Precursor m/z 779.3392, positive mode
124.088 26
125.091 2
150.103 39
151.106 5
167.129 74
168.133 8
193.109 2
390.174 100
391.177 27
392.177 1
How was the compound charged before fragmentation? [2M+H]+
Mass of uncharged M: 389.1663
Give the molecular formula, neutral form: C19H21F2N5O2
Molecular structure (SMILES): CC(NC(=O)C1CCN(c2ccc(F)c(F)c2)C1=O)c1nnc2n1CCCC2
Instrument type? Bruker timsTOF Pro 2
Collision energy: 60 eV
Collision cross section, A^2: 262.8
